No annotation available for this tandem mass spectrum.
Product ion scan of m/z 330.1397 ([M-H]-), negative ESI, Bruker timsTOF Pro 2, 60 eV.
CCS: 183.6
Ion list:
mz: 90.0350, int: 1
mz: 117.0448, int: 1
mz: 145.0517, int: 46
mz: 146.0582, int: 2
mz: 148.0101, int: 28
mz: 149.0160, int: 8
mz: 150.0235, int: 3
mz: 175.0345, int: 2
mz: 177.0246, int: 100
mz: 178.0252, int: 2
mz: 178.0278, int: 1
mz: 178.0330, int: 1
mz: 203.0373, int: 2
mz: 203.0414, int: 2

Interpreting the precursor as [M-H]- gives M = 330.1397 + 1.0073, i.e. 331.1470 Da.
Candidates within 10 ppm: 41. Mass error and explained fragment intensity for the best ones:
C16H21N5OS +0.9 ppm, 98%
C13H22FN5O2S -2.6 ppm, 98%
C13H19F2N5O3 +4.2 ppm, 98%
Same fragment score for C16H21N5OS and C13H19F2N5O3; reported formula C16H21N5OS (error +0.9 ppm, RDBE 9).
Interpreting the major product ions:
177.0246 C7H5N4S-, loss of C9H15NO
145.0517 C7H5N4-, loss of C9H15NOS
Interpreted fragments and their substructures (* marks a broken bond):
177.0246 *Sc1n[nH]c(-c2ccccn2)n1
145.0517 *c1n[nH]c(-c2ccccn2)n1
This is 1-(4-methylpiperidin-1-yl)-2-{[5-(pyridin-2-yl)-1H-1,2,4-triazol-3-yl]sulfanyl}propan-1-one (C16H21N5OS): CC1CCN(C(=O)C(C)Sc2n[nH]c(-c3ccccn3)n2)CC1
